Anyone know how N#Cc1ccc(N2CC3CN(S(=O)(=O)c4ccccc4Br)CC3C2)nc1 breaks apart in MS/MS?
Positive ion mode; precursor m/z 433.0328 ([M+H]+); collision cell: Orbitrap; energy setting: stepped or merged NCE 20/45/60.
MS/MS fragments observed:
68.049/120; 80.049/49; 82.065/112; 94.065/177; 95.073/130; 119.085/80; 146.071/54; 171.079/72; 184.087/181; 196.087/105; 197.095/112; 433.032/1000
